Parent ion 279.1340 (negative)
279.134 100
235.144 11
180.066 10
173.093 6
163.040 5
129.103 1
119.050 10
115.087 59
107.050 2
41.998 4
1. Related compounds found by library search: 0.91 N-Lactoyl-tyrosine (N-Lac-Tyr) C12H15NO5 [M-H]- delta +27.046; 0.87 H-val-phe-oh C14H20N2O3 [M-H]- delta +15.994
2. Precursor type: [M-H]-
3. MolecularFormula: C14H20N2O4
4. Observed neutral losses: CO2 (carbon dioxide) to 235.144
5. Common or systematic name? Val-Tyr
6. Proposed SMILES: CC(C)C(N)C(=O)NC(Cc1ccc(O)cc1)C(=O)O
7. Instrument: Orbitrap ID-X
8. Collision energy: NCE 20/30/60 merged
